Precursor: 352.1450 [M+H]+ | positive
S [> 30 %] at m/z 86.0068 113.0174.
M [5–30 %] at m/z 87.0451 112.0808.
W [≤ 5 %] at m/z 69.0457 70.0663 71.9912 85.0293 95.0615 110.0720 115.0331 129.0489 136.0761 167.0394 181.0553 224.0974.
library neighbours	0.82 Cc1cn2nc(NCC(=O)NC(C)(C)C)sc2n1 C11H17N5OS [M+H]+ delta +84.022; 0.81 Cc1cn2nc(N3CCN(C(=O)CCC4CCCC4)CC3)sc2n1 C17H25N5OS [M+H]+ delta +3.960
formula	C15H21N5O3S
smiles	Cc1cn2nc(N3CCN(C(=O)CC4COCCO4)CC3)sc2n1
instrument	Bruker timsTOF Pro 2
collision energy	60 eV
ccs	186.5
